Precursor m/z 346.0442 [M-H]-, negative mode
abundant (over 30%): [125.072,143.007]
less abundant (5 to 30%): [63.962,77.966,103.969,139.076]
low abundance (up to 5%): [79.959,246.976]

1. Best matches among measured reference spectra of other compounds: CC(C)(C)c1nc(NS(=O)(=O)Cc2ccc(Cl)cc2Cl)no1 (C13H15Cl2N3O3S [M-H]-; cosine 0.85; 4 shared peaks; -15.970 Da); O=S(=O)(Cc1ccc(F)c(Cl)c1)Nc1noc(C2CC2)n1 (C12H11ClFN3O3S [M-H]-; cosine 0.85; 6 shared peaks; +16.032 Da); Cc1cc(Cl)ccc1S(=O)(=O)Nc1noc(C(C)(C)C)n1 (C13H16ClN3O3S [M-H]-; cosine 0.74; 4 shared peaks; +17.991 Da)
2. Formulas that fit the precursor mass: C13H15ClFN3O3S (+2.3 ppm), C14H8ClF2N7 (+4.9 ppm), C10H16ClF6NOS (-8.8 ppm); 111 CHNOPSFCl formulas within 10 ppm
3. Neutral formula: C13H15ClFN3O3S
4. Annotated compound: N-(5-tert-butyl-1,2,4-oxadiazol-3-yl)-1-(3-chloro-4-fluorophenyl)methanesulfonamide
5. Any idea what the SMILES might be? CC(C)(C)c1nc(NS(=O)(=O)Cc2ccc(F)c(Cl)c2)no1
6. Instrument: Bruker timsTOF Pro 2
7. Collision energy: 60 eV
8. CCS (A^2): 178.5
